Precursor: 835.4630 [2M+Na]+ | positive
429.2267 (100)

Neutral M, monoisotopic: 406.2369. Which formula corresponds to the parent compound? C24H30N4O2. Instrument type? Bruker timsTOF Pro 2. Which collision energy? 20/40/60 eV combined. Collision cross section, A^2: 290.7.
